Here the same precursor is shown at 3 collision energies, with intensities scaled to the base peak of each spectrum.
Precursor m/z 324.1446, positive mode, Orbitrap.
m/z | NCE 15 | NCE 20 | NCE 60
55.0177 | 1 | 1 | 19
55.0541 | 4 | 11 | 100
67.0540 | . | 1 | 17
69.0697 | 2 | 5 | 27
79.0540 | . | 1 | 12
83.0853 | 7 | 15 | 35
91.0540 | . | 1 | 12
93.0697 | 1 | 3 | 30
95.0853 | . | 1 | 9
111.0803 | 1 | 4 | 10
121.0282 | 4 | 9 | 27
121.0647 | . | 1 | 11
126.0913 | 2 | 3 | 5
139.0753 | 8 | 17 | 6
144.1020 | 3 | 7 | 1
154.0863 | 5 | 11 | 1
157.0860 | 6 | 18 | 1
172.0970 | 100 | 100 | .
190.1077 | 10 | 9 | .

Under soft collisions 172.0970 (C8H14NO3+) leads; under hard collisions 55.0541 (C4H7+) leads.
Adduct:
[M+H]+
Elemental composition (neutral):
C16H21NO6
SMILES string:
COC(=O)c1ccc(OC(=O)CCCCCCC(=O)NO)cc1
What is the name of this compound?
Remetinostat
